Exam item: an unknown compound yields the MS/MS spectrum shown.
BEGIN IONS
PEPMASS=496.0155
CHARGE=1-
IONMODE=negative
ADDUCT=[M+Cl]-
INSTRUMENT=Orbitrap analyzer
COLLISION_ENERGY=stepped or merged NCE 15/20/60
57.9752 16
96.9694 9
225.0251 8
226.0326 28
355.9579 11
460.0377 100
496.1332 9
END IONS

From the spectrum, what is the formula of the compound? C18H15N5O6S2
Compound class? Benzenoids > Benzene and substituted derivatives > Benzenesulfonamides
Compound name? Necrosulfonamide
Elucidated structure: O(C)c1nccnc1NS(=O)(=O)c1ccc(NC(=O)C=Cc2ccc([N+](=O)[O-])s2)cc1
